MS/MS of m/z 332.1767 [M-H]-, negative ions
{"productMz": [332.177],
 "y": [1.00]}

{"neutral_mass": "333.1841", "formula": "C21H23N3O", "rdbe": "12", "instrument": "Orbitrap ID-X", "collision_energy": "NCE 20"}
